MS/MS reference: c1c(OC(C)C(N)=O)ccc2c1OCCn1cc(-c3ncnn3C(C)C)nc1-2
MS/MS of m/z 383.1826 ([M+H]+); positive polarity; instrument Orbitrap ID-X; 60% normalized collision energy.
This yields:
(172.0873, 2)|(200.0935, 16) "C10H10N5+"|(212.0937, 14)|(213.1015, 7) "C13H13N2O+"|(215.0822, 8)|(228.0885, 4)|(241.0964, 3) "C14H13N2O2+"|(242.0935, 15) "C13H12N3O2+"|(269.0917, 11)|(270.0995, 100) "C13H12N5O2+"
